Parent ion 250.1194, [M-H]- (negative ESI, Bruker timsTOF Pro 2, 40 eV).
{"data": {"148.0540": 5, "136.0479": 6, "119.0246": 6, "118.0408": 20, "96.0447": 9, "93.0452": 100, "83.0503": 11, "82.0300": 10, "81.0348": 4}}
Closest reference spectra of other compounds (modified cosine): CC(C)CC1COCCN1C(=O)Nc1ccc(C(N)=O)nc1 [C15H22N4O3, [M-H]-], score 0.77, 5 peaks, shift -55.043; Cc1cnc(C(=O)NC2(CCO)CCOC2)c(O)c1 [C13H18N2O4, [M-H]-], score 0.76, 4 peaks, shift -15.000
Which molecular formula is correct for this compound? C12H17N3O3
Annotated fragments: 118.0408 C6H4N3-; 96.0447 C5H6NO-; 93.0452 C5H5N2-; 83.0503 C5H7O-; 82.0300 C4H4NO-
Q: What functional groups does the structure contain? amide, alcohol
What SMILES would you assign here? Cc1nccnc1C(=O)NC1(CCO)CCOC1
Can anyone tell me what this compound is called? N-[3-(2-hydroxyethyl)oxolan-3-yl]-3-methylpyrazine-2-carboxamide
